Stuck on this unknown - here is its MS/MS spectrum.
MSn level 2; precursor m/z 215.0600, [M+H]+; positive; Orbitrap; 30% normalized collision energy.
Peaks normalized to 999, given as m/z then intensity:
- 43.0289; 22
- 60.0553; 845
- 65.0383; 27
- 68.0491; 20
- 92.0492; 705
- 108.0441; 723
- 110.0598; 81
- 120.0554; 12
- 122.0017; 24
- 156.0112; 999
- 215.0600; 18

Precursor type [M+H]+; M(neutral) = 215.0600 - 1.0073 = 214.0527 Da.
Mass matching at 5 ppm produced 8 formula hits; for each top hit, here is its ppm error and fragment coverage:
C5H4F2N8 +0.1 ppm, 51%
C7H7F5N2 -1.0 ppm, 3%
C7H10N4O2S +1.3 ppm, 100%
C15H6N2 -1.8 ppm, 22%
C5H12FN2O4P +4.0 ppm, 46%
m/z 60.0553 -> CH6N3+ (from C7H10N4O2S); no match within C5H4F2N8.
Selected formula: C7H10N4O2S (error +1.3 ppm, RDBE 5).
Product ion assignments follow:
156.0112 C6H6NO2S+, loss of CH5N3
92.0492 C6H6N+, loss of CH5N3O2S
60.0553 CH6N3+, loss of C6H5NO2S
Product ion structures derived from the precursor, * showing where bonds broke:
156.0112 *S(=O)(=O)c1ccc(N)cc1
92.0492 *c1ccc(N)cc1
60.0553 *N=C(N)N
Identity: sulfaguanidine, C7H10N4O2S, structure NC(N)=NS(=O)(=O)c1ccc(N)cc1.
